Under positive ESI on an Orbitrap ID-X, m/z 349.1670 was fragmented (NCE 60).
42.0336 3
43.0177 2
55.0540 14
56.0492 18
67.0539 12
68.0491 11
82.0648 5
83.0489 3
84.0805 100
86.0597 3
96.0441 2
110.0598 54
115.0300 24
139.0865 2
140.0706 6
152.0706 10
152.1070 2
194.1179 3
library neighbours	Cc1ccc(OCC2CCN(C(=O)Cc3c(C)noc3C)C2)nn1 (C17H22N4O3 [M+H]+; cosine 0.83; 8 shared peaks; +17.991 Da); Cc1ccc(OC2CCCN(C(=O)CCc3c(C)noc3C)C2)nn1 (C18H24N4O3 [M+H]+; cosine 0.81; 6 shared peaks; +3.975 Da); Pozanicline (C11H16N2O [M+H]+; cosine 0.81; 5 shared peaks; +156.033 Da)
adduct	[M+H]+
candidate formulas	C17H21FN4O3 (-0.1 ppm), C12H22ClFN8O (+2.3 ppm), C12H24F4N4OS (-2.8 ppm), C12H21F5N4O2 (+3.6 ppm); 31 CHNOPSFCl formulas within 5 ppm
formula	C17H21FN4O3
fragments	115.0300 C4H4FN2O+; 110.0598 C6H8NO+; 84.0805 C5H10N+
diagnostic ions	84.0805 = tetrahydropyridinium (piperidine type)
groups	amide, piperidine, pyrimidine, aryl fluoride
smiles	c1(CCC(=O)N2CCC(Oc3ncc(F)cn3)CC2)c(C)noc1C
